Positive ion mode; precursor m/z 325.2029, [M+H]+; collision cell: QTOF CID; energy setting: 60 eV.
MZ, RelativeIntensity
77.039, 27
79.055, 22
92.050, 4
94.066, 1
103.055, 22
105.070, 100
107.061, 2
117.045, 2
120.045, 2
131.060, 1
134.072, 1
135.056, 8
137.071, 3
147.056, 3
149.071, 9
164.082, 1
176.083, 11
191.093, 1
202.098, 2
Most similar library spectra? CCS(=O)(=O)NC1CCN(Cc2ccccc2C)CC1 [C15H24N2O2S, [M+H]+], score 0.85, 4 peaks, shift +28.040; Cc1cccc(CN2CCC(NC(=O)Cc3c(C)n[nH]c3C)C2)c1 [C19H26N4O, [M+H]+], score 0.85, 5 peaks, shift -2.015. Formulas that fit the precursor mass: C11H26ClFN8 (+1.0 ppm), C19H24N4O (+1.9 ppm), C15H30ClFN2O2 (-7.3 ppm); 24 CHNOPSFCl formulas within 10 ppm. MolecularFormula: C19H24N4O. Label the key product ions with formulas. 105.070 C8H9+, 103.055 C8H7+, 77.039 C6H5+. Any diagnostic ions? 77.039 = phenyl. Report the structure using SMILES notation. c12c(N)nc(CN(CC)Cc3ccccc3C)nc1oc(C)c2C.
